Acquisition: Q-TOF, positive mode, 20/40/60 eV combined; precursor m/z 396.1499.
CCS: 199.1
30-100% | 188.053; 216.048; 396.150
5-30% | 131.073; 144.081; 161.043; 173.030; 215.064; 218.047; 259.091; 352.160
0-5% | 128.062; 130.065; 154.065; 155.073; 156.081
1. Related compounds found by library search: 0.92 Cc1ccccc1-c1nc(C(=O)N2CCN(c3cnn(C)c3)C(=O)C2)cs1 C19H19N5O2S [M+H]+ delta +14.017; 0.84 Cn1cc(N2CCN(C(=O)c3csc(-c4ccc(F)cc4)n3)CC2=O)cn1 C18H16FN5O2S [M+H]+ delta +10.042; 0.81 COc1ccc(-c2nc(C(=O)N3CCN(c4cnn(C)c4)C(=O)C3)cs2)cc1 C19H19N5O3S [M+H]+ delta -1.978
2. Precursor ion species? [M+H]+
3. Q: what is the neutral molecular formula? C20H21N5O2S
4. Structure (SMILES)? Cc1ccc(-c2nc(C(=O)N3CCN(c4cnn(C)c4)C(=O)C3)cs2)c(C)c1
5. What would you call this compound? 4-[2-(2,4-dimethylphenyl)-1,3-thiazole-4-carbonyl]-1-(1-methyl-1H-pyrazol-4-yl)piperazin-2-one
